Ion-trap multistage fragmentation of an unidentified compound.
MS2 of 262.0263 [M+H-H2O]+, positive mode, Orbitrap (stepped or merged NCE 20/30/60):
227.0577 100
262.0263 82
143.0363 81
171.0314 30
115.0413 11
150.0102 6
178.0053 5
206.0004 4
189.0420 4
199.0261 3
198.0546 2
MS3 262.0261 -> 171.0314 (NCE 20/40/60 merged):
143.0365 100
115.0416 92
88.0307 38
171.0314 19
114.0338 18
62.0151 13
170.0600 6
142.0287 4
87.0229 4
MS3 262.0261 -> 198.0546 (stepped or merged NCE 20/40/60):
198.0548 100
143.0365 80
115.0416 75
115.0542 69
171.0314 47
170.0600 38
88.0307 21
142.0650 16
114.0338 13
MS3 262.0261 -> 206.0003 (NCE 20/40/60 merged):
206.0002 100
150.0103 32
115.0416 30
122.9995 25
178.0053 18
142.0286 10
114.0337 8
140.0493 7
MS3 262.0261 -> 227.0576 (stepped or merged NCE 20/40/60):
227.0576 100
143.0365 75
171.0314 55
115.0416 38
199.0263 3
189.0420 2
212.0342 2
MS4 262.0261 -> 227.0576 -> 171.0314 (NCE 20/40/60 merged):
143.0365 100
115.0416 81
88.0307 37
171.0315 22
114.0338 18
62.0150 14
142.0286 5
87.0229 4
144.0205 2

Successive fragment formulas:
C13H9ClNO3+ -(C3H4ClO)-> C10H5NO2+
C13H9ClNO3+ -(CHClO)-> C12H8NO2+
C13H9ClNO3+ -(C3H4O)-> C10H5ClNO2+
C13H9ClNO3+ -(Cl)-> C13H9NO3+ -(C3H4O)-> C10H5NO2+
Formula: C13H10ClNO4
Smiles: O=C(O)c1c[nH]cc1-c1cc(Cl)c2c(c1)OCCO2
Name: 4-(8-chloro-2,3-dihydro-1,4-benzodioxin-6-yl)-1H-pyrrole-3-carboxylic acid
